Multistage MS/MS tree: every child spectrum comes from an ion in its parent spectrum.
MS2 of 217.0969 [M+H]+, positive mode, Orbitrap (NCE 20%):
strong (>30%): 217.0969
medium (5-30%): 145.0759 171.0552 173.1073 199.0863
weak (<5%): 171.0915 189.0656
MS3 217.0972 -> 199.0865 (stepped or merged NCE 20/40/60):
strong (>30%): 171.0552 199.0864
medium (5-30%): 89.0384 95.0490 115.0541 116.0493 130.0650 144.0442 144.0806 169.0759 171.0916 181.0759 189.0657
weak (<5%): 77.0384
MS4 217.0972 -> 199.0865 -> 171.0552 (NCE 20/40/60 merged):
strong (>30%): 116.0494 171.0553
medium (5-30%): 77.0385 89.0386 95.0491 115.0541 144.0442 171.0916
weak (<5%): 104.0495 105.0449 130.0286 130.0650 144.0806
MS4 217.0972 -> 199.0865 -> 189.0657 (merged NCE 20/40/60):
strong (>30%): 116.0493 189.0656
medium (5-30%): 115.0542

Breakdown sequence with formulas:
C12H13N2O2+ -(H2O)-> C12H11N2O+ -(C2H4)-> C10H7N2O+
Formula	C12H12N2O2
Smiles	CCn1ncc(C(=O)O)c1-c1ccccc1
Name	1-ethyl-5-phenyl-1H-pyrazole-4-carboxylic acid
